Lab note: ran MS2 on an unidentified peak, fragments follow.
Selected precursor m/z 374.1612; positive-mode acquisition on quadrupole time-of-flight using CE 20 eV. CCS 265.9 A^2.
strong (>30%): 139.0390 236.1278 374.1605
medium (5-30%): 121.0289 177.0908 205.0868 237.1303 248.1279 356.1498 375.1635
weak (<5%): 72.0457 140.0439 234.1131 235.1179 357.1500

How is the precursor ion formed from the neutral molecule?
[M+H]+
Give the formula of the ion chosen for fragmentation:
C20H24NO6+
Formula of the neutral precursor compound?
C20H23NO6
SMILES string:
CCOc1ccc2c(c1)CC(C(=O)N(C)Cc1cc(C(=O)O)c(C)o1)CO2
